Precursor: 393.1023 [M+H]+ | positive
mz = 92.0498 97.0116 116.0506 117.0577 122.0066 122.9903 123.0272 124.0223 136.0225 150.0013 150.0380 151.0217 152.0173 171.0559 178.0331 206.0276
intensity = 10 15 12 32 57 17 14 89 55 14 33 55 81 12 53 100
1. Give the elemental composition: C20H16N4O3S
2. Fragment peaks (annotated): 206.0276 C10H8NO2S+; 178.0331 C9H8NOS+; 152.0173 C7H6NOS+; 151.0217 C8H7OS+; 150.0380 C8H8NS+; 136.0225 C7H6NS+; 124.0223 C6H6NS+; 122.0066 C6H4NS+
3. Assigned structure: O=C1CCSc2ccc(C(=O)Nc3cccc(Oc4cnccn4)c3)cc2N1
4. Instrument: Bruker timsTOF Pro 2
5. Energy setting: 60 eV
6. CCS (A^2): 197.9
